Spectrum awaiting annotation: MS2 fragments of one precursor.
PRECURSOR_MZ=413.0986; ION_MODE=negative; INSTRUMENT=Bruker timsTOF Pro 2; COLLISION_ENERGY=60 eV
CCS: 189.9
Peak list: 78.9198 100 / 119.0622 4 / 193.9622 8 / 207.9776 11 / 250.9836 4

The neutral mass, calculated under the [M-H]- assumption, is 413.0986 + 1.0073 = 414.1059 Da.
Elemental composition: C20H23BrN4O, +0.9 ppm, RDBE 11.
Explaining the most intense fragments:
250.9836 C10H8BrN2O-, loss of C10H14N2
207.9776 C9H7BrN-, loss of C11H15N3O
193.9622 C8H5BrN-, loss of C12H17N3O
119.0622 C7H7N2-, loss of C13H15BrN2O
78.9198 Br-, loss of C20H22N4O; bromide
Assign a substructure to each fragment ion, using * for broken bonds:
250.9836 *NC(=O)Cc1c[nH]c2cc(Br)ccc12
207.9776 *Cc1c[nH]c2cc(Br)ccc12
193.9622 *c1c[nH]c2cc(Br)ccc12
119.0622 *C1CCCc2cn(*)nc21
Structure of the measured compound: 2-(6-bromo-1H-indol-3-yl)-N-[2-(propan-2-yl)-4,5,6,7-tetrahydro-2H-indazol-7-yl]acetamide, C20H23BrN4O, CC(C)n1cc2c(n1)C(NC(=O)Cc1c[nH]c3cc(Br)ccc13)CCC2.
